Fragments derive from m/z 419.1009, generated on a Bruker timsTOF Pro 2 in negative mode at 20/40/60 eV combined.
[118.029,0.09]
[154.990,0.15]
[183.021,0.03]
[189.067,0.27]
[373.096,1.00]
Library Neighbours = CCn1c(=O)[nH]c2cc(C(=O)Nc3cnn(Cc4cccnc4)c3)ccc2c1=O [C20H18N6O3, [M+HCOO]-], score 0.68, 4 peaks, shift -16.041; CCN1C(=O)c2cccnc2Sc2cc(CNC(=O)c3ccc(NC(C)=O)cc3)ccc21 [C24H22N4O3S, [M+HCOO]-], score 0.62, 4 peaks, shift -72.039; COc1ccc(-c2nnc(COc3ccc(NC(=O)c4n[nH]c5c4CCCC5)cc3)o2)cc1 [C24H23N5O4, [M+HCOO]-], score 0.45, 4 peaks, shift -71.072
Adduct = [M+HCOO]-
Candidate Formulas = C15H23ClF3O3P (+0.4 ppm), C19H19ClN2O4 (-1.7 ppm), C19H18O8 (+6.8 ppm); 139 CHNOPSFCl formulas within 10 ppm
Formula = C19H19ClN2O4
Smiles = CCNC(=O)c1cccc(NC(=O)Cc2cc(Cl)c3c(c2)OCCO3)c1
